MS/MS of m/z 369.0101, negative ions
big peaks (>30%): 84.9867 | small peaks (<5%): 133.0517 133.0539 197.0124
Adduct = [M-H]-
Formula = C14H9F3N4OS2
Rdbe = 11
Name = N-({2-[4-(trifluoromethyl)phenyl]-1,3-thiazol-4-yl}methyl)-1,2,5-thiadiazole-3-carboxamide
Smiles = O=C(NCc1csc(-c2ccc(C(F)(F)F)cc2)n1)c1cnsn1
Instrument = Bruker timsTOF Pro 2
Collision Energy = 40 eV
Ccs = 185.1
